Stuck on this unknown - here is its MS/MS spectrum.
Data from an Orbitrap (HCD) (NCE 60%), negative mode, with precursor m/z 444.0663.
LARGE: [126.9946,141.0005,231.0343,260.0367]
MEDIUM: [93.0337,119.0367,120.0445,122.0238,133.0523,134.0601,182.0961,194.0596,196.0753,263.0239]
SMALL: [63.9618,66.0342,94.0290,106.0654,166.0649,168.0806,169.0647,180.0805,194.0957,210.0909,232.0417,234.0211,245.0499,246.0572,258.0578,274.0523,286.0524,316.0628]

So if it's [M-H]-, the molecule itself is 444.0663 + 1.0073 = 445.0736 Da.
Of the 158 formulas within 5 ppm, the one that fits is C22H20ClNO5S (-3.4 ppm, RDBE 13).
Key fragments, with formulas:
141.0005 C6H5O2S-, loss of C16H14ClNO3
134.0601 C8H8NO-, loss of C14H11ClO4S
133.0523 C8H7NO-, loss of C14H12ClO4S
120.0445 C7H6NO-, loss of C15H13ClO4S
119.0367 C7H5NO-, loss of C15H14ClO4S
93.0337 C6H5O-, loss of C16H14ClNO4S
63.9618 O2S-, loss of C22H19ClNO3
Q: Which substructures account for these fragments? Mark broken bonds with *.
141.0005 *S(=O)(=O)c1ccccc1
93.0337 *Oc1ccc(*)cc1
These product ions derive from O=S(=O)(Nc1cccc(C2OCC(COc3ccc(Cl)cc3)O2)c1)c1ccccc1, molecular formula C22H20ClNO5S.
